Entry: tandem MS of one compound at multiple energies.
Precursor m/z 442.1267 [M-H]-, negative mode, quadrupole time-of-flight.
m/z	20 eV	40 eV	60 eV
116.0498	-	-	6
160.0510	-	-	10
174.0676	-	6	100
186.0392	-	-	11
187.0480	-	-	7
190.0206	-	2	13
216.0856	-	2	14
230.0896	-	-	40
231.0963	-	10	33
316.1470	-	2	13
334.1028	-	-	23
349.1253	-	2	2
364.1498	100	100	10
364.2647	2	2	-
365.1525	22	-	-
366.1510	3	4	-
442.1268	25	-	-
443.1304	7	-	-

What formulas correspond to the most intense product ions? 364.1498 C21H22N3OS-, 334.1028 C19H16N3OS-, 231.0963 C13H15N2S-, 216.0856 C13H14NS-, 190.0206 C9H6N2OS-, 186.0392 C11H8NS-. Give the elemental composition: C22H25N3O3S2. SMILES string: CCC(C)c1ccc(-c2csc(NC(=O)c3ccccc3N(C)S(C)(=O)=O)n2)cc1.
